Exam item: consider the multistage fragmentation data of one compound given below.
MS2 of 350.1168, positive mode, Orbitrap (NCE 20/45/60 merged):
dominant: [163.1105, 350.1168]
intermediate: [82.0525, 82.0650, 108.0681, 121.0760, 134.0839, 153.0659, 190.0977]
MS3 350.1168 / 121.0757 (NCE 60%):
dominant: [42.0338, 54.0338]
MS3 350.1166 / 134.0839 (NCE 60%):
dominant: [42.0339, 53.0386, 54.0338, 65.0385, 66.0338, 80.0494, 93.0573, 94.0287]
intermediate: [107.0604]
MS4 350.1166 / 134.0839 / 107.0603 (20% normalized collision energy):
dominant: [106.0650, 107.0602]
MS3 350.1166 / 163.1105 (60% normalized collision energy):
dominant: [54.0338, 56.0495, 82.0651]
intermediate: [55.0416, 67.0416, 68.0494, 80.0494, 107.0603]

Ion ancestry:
C16H20N3O4S+, minus C9H11NO4S gives C7H9N2+
C16H20N3O4S+, minus C8H10NO4S gives C8H10N2+, minus C2H3 gives C6H7N2+
C16H20N3O4S+, minus C7H7O4S gives C9H13N3+
Which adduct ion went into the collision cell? [M+H]+. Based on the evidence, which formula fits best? C16H19N3O4S. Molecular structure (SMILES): Cc1[nH]c(C2CCN(S(=O)(=O)c3ccccc3)CC2)nc1C(=O)O.
